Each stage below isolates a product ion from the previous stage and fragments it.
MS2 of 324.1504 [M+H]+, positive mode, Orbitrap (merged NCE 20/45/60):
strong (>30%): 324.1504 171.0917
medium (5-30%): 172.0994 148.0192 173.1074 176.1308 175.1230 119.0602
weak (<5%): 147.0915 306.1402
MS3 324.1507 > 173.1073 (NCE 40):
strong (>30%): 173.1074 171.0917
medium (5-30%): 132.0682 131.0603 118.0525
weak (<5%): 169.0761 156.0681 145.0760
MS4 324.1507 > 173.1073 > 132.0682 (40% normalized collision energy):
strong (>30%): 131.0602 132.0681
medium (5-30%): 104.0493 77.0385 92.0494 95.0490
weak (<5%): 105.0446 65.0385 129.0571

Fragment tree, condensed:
C19H19FN3O+ -(C8H6FNO)-> C11H13N2+ -(C3H5)-> C8H8N2+
- Neutral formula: C19H18FN3O
- Give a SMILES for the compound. N#Cc1ccc(C(=O)Nc2ccccc2N2CCCCC2)c(F)c1
